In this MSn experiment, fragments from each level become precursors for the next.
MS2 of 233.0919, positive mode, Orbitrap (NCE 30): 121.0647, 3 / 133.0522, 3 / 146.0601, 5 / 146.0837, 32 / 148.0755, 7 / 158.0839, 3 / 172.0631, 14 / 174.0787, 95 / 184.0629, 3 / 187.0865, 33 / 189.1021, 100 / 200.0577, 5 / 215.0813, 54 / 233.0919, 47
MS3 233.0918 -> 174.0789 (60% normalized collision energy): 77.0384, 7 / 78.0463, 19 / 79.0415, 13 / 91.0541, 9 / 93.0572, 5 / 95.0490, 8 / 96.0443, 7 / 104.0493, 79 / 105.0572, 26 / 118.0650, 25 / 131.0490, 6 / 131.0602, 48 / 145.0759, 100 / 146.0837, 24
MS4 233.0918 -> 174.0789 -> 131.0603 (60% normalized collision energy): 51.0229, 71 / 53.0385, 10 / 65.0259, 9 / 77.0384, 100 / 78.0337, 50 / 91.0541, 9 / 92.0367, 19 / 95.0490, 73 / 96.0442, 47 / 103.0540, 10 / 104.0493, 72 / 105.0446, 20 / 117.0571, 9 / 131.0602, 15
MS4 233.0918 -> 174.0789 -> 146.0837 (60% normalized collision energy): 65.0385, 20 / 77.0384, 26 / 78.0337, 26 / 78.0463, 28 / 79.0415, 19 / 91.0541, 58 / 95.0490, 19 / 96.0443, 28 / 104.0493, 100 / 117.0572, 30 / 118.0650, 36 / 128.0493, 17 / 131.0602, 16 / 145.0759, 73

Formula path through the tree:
C12H13N2O3+ -(C2H3O2)-> C10H10N2O+ -(C2H3O)-> C8H7N2+
C12H13N2O3+ -(C2H3O2)-> C10H10N2O+ -(CO)-> C9H10N2+
adduct	[M+H]+
formula	C12H12N2O3
smiles	COc1ccc(-n2nc(C(=O)O)cc2C)cc1
